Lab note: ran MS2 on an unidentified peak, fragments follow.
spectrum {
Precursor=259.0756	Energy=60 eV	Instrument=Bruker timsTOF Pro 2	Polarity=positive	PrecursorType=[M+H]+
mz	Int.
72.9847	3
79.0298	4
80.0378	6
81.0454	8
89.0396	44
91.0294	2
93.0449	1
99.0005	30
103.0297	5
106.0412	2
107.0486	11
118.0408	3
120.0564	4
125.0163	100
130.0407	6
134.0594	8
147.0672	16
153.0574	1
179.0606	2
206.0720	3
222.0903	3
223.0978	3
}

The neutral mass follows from [M+H]+ as 259.0756 - 1.0073 = 258.0683 Da.
We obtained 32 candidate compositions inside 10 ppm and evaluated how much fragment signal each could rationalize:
C10H12ClFN4O -0.2 ppm, 97%
C10H14N2O4S +3.5 ppm, 97%
C13H11ClN4 +4.3 ppm, 99%
Discriminating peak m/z 223.0978: C13H11ClN4 explains as C13H11N4+; C10H14N2O4S has no candidate.
Top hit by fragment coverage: C13H11ClN4 [+4.3 ppm, RDBE 10]
Fragment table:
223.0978 C13H11N4+, loss of hydrogen chloride (ClH)
206.0720 C13H8N3+, loss of ClH4N
147.0672 C7H7N4+, loss of C6H5Cl
134.0594 C6H6N4+, loss of C7H6Cl
130.0407 C7H4N3+, loss of C6H8ClN
125.0163 C7H6Cl+, loss of C6H6N4; chlorobenzyl
120.0564 C6H6N3+, loss of C7H6ClN
103.0297 C6H3N2+, loss of C7H9ClN2
89.0396 C7H5+, loss of C6H7ClN4
Annotation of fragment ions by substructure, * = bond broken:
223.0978 *c1cccc(Cc2nc3nc(N)ccc3[nH]2)c1
206.0720 *c1cccc(Cc2nc3nc(*)ccc3[nH]2)c1
147.0672 *Cc1nc2nc(N)ccc2[nH]1
134.0594 *c1nc2nc(N)ccc2[nH]1
Formula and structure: C13H11ClN4; Nc1ccc2[nH]c(Cc3cccc(Cl)c3)nc2n1
